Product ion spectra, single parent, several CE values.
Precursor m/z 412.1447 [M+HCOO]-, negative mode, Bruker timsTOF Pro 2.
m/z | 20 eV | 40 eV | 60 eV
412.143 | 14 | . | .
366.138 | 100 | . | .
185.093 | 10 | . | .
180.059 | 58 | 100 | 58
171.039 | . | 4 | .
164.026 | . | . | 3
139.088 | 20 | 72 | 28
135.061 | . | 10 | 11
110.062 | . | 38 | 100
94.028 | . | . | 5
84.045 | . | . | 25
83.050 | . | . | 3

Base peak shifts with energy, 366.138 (C18H22ClFN3O2-) first, then 110.062 (C6H8NO-) at the top of the ramp.
{"formula": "C18H23ClFN3O2", "smiles": "C1C(NC(=O)C2CC2)CN1C(=O)NCC(C)(C)c1cccc(Cl)c1F"}
